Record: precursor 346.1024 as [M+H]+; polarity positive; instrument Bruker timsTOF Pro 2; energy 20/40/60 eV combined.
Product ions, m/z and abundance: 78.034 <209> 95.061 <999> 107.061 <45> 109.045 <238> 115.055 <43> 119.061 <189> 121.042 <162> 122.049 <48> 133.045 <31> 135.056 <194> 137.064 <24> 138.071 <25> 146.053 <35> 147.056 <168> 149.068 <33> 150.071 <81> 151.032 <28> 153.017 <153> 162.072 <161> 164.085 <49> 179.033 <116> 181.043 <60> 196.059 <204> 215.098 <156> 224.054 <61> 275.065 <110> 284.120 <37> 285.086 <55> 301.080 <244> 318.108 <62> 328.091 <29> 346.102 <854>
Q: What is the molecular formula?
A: C17H16FN3O2S
Q: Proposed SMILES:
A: O=C(Nc1ccccn1)C1CSC(Cc2ccccc2F)C(=O)N1
